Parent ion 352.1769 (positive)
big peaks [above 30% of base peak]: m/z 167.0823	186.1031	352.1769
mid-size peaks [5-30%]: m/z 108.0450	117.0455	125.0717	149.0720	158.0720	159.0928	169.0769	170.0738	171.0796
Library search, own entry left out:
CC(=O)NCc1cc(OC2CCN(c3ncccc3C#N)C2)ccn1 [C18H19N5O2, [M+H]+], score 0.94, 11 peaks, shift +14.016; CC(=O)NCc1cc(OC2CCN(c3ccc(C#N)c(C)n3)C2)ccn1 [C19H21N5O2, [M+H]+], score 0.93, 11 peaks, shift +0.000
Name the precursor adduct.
[M+H]+
What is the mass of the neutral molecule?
351.1695
What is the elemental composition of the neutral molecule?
C19H21N5O2
Interpreted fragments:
186.1031 C11H12N3+; 167.0823 C8H11N2O2+; 125.0717 C6H9N2O+; 117.0455 C7H5N2+; 108.0450 C6H6NO+
Rings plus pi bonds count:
12
Deduced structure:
CC(=O)NCc1cc(OC2CCN(c3nccc(C)c3C#N)C2)ccn1
Can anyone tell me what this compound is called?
N-[(4-{[1-(3-cyano-4-methylpyridin-2-yl)pyrrolidin-3-yl]oxy}pyridin-2-yl)methyl]acetamide
Instrument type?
Bruker timsTOF Pro 2
Which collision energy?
20/40/60 eV combined
Collision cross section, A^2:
183.4
